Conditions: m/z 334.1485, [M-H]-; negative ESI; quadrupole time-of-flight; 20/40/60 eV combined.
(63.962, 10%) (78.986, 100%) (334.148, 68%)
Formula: C18H25NO3S
Fragments: 78.986 CH3O2S-; 63.962 O2S-
Smiles: CC(C)=CC1C(C(=O)Nc2ccccc2CS(C)(=O)=O)C1(C)C
